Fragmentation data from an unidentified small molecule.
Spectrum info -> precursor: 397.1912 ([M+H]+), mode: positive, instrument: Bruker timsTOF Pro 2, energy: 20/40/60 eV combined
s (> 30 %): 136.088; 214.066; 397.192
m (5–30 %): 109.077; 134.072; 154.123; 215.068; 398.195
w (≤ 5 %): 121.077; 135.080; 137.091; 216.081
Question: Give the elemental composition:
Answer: C18H28N4O4S
Question: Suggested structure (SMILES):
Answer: Cn1ncc2c1CCN(S(C)(=O)=O)C2C(=O)N1CCOCC2(CCCC2)C1
